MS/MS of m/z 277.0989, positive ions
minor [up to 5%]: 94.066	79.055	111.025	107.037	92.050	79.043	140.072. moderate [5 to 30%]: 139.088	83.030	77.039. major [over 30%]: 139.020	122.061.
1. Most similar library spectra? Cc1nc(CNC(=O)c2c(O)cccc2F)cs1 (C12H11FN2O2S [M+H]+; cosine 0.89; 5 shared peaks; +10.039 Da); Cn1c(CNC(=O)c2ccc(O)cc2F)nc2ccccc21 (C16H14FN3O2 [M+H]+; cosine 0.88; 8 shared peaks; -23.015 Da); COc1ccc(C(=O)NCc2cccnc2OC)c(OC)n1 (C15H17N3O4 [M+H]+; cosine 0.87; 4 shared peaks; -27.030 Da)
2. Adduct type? [M+H]+
3. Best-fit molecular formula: C14H13FN2O3
4. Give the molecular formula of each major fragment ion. 139.020 C7H4FO2+; 111.025 C6H4FO+; 83.030 C5H4F+
5. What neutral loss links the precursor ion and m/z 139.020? C7H10N2O
6. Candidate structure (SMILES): N(Cc1cccc(OC)n1)C(=O)c1c(O)cccc1F
7. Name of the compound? 2-fluoro-6-hydroxy-N-[(6-methoxypyridin-2-yl)methyl]benzamide
8. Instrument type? Bruker timsTOF Pro 2
9. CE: 40 eV
10. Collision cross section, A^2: 159.0
